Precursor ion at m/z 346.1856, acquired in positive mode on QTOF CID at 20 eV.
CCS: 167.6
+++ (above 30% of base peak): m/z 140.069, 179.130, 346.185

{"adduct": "[M+H]+", "candidate_formulas": "C11H28ClN5O5 (+1.2 ppm), C15H22F3N5O (+2.0 ppm), C20H27NO2S (+6.0 ppm); 38 CHNOPSFCl formulas within 10 ppm", "formula": "C15H22F3N5O", "smiles": "CC(C(=O)N1CCC(Nc2cccnn2)CC1)N(C)CC(F)(F)F"}
